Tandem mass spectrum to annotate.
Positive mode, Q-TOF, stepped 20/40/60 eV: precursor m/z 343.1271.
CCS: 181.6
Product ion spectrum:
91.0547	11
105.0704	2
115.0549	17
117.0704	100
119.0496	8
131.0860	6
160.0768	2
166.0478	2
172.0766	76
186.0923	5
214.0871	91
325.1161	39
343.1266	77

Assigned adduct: [M+H]+. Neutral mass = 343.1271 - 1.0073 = 342.1198 Da.
Mass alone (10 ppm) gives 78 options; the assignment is C16H17F3N2O3, error +2.0 ppm, RDBE 8.
Here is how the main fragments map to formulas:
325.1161 C16H16F3N2O2+, loss of water (H2O)
91.0547 C7H7+, loss of C9H11F3N2O3
Q: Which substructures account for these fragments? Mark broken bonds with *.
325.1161 *C(CNC(=O)CCc1ncc(-c2ccc(C)cc2)o1)C(F)(F)F
91.0547 *c1ccc(C)cc1
The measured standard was 3-[5-(4-methylphenyl)-1,3-oxazol-2-yl]-N-(3,3,3-trifluoro-2-hydroxypropyl)propanamide (C16H17F3N2O3), SMILES Cc1ccc(-c2cnc(CCC(=O)NCC(O)C(F)(F)F)o2)cc1.
